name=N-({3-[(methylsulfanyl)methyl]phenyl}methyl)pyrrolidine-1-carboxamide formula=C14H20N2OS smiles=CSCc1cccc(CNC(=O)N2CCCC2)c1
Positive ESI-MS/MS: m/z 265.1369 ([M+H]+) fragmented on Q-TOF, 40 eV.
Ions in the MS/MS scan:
- 70.0654, 61
- 72.0811, 5
- 77.0392, 7
- 79.0545, 12
- 98.0604, 48
- 103.0542, 10
- 104.0615, 7
- 105.0702, 100
- 151.0572, 3
